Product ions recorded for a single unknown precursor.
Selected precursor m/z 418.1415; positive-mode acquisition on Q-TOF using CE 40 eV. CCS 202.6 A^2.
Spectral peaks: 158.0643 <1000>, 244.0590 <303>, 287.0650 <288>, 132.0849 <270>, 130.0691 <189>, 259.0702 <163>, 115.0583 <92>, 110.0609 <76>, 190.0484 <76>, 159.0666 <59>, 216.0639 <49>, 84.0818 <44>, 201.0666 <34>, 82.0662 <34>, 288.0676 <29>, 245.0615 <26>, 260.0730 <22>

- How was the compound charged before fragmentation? [M+H]+
- Formula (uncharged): C18H22F3N3O3S
- Substance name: 3-[(methylsulfanyl)methyl]-N-{2-oxo-1-[3-(trifluoromethoxy)phenyl]pyrrolidin-3-yl}pyrrolidine-1-carboxamide
- Proposed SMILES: CSCC1CCN(C(=O)NC2CCN(c3cccc(OC(F)(F)F)c3)C2=O)C1
